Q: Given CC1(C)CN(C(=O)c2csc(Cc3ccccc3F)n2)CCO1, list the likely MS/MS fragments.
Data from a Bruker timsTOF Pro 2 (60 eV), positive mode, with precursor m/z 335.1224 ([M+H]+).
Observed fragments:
83.0301 3
109.0456 72 C7H6F+
134.0407 3
141.0177 14
148.0564 4
152.0100 100
159.0488 3
165.0181 5
191.0209 8
192.0283 9 C10H7FNS+
220.0239 22 C11H7FNOS+
CCS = 177.7
